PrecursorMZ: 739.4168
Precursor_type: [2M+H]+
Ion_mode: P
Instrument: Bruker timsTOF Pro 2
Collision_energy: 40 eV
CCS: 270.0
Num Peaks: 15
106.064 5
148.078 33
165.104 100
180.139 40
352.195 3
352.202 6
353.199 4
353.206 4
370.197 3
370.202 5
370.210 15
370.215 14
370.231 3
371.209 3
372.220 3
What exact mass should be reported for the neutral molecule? 369.2052. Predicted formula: C21H27N3O3. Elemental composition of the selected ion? C42H55N6O6+. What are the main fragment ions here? 180.139 C11H18NO+; 165.104 C9H13N2O+; 148.078 C9H10NO+. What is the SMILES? CC(=O)Nc1cccc(CNC(=O)NCC(CO)Cc2ccc(C)cc2)c1.
